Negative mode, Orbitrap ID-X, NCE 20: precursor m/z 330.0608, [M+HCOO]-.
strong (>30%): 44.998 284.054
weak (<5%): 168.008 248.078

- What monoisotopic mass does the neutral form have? 285.0629
- Possible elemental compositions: C10H11F4NO4 (+0.6 ppm), C10H12ClN5O3 (-0.9 ppm), C7H12F5NO5 (-3.4 ppm); 19 CHNOPSFCl formulas within 5 ppm
- Empirical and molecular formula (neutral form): C10H12ClN5O3
- Predicted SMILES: Nc1nc(Cl)nc2c1ncn2C1CC(O)C(CO)O1
- Name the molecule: Cladribine
